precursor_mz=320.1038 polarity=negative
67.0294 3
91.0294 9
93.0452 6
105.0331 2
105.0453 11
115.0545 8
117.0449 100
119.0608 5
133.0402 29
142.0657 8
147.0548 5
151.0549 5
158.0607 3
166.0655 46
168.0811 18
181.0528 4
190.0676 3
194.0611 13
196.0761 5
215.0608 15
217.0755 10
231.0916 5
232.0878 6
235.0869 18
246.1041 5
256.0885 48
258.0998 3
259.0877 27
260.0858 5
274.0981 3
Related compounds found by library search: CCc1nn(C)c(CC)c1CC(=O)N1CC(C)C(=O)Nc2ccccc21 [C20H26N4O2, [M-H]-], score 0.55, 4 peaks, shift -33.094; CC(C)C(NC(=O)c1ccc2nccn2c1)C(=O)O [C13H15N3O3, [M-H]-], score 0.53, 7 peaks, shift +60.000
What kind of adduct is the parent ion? [M-H]-
Formulas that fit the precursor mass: C18H15N3O3 (-0.8 ppm), C11H20FN5OS2 (+5.4 ppm), C15H22ClF2NS (-5.8 ppm), C8H18F3N5O3S (+8.8 ppm), C14H19N5S2 (+9.0 ppm); 52 CHNOPSFCl formulas within 10 ppm
Which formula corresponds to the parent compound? C18H15N3O3
Peak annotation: 259.0877 C17H11N2O-, 256.0885 C17H10N3-, 117.0449 C7H5N2-
Which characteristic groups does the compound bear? carboxylic acid, amide, benzene ring, pyridine, imidazole
Best-matching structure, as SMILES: O=C(O)C1Cc2ccccc2CN1C(=O)c1ccc2nccn2c1
Instrument: Bruker timsTOF Pro 2
Which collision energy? 60 eV
CCS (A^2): 188.9
